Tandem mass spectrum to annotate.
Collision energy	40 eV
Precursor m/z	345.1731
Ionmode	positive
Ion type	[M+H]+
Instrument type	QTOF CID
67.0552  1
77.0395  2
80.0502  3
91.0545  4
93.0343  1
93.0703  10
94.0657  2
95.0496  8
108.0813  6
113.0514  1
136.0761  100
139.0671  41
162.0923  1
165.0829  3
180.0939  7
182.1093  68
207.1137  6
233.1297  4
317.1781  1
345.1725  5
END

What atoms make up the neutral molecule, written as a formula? C18H21FN4O2. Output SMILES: O=C1NC2(C(=O)N3CCN(c4ccc(F)cn4)CC3)CC3CC1C2C3.
